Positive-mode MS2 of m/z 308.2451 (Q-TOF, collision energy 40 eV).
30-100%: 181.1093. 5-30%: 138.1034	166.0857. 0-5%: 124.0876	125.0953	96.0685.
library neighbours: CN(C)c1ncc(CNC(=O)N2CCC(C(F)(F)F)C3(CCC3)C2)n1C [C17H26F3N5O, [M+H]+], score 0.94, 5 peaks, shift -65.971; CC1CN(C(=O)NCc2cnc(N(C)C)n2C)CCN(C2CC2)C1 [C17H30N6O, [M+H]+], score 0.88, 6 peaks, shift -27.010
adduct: [M+H]+
neutral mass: 307.2372
formula: C16H29N5O
smiles: CN(C)c1ncc(CNC(=O)N(C)C2CCCCCC2)n1C
name: 1-cycloheptyl-3-{[2-(dimethylamino)-1-methyl-1H-imidazol-5-yl]methyl}-1-methylurea
